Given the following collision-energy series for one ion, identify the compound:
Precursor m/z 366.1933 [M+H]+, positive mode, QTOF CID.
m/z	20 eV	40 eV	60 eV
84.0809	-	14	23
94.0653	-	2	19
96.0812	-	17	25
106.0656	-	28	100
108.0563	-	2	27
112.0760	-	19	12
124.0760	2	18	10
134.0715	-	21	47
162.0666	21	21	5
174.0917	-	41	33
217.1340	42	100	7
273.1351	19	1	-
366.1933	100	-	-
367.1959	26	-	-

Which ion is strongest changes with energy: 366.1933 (C20H24N5O2+) at the low end, 106.0656 (C7H8N+) at the high end.
{"fragments": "273.1351 C14H17N4O2+, 217.1340 C13H17N2O+, 174.0917 C11H12NO+, 162.0666 C8H8N3O+, 134.0715 C7H8N3+, 124.0760 C7H10NO+, 112.0760 C6H10NO+, 108.0563 C5H6N3+", "formula": "C20H23N5O2", "smiles": "Cn1cc(-c2cc(CN3CCCC(C(=O)Nc4ccccc4)C3)on2)cn1"}
